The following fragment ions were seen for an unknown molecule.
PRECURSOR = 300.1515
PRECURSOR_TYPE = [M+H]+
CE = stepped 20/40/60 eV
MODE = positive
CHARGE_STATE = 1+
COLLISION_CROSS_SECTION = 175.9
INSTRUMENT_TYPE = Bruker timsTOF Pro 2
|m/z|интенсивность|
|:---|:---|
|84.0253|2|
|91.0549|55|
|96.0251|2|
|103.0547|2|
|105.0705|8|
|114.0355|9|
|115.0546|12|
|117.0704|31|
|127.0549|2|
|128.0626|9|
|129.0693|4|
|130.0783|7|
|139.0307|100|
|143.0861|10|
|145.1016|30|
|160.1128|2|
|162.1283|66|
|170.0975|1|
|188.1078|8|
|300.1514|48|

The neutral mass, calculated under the [M+H]+ assumption, is 300.1515 - 1.0073 = 299.1442 Da.
Accurate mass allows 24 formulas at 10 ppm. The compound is C17H18FN3O (+2.8 ppm, 10 rings plus double bonds).
The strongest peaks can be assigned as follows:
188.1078 C12H14NO+, loss of C5H5FN2
145.1016 C11H13+, loss of C6H6FN3O
139.0307 C6H4FN2O+, loss of C11H15N
129.0693 C10H9+, loss of C7H10FN3O
128.0626 C5H7FN3+, loss of C12H12O
117.0704 C9H9+, loss of C8H10FN3O
115.0546 C9H7+, loss of C8H12FN3O
Conclusion: 3-benzyl-N-(3-fluoropyridin-4-yl)pyrrolidine-1-carboxamide, C17H18FN3O, O=C(Nc1ccncc1F)N1CCC(Cc2ccccc2)C1.
